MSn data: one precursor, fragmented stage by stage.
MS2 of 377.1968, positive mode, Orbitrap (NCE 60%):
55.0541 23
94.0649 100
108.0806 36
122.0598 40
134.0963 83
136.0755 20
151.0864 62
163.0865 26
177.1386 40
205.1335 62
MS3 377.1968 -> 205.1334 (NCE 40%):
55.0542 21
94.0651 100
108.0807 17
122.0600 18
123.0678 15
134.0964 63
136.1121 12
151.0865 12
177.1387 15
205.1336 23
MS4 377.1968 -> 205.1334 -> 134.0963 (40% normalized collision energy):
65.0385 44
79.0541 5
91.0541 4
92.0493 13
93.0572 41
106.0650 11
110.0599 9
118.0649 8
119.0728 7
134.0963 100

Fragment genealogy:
C22H25N4O2+ -(C10H8N2O)-> C12H17N2O+
{"adduct": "[M+H]+", "formula": "C22H24N4O2", "smiles": "Cn1ccc(CN2CCC(n3nc(-c4ccccc4)ccc3=O)CC2)cc1=O"}
